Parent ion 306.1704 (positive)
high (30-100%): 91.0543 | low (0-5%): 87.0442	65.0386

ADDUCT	[M+H]+
CANDIDATE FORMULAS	C10H23N7O2S (-0.9 ppm), C17H23NO4 (+1.4 ppm), C15H28FNS2 (-5.2 ppm), C18H24FNS (+5.8 ppm); 18 CHNOPSFCl formulas within 10 ppm
FORMULA	C17H23NO4
FRAGMENTS	91.0543 C7H7+; 87.0442 C4H7O2+
DIAGNOSTIC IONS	91.0543 = benzyl/tropylium
SMILES	O=C(CC1OCCCO1)NC(c1ccccc1)C1CCCO1
INSTRUMENT	Bruker timsTOF Pro 2
COLLISION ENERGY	60 eV
CCS	165.2
